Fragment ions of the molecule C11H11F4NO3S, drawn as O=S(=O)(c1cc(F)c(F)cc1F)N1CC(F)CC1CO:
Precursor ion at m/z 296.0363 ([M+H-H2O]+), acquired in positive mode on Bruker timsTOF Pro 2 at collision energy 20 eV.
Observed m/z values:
296.037:1.00,
194.974:0.89,
147.005:0.12,
276.033:0.07,
80.053:0.06,
80.050:0.05,
196.979:0.04,
80.049:0.03,
178.978:0.02
CCS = 150.2
